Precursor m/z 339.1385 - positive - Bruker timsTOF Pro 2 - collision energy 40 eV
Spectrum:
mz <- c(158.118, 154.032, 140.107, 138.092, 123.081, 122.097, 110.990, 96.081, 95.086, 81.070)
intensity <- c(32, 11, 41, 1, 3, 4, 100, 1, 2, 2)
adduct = [M+H]+
formula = C16H22N2O4S
smiles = CC(NC(=O)c1cccs1)C(=O)N1CCCCC1CCC(=O)O
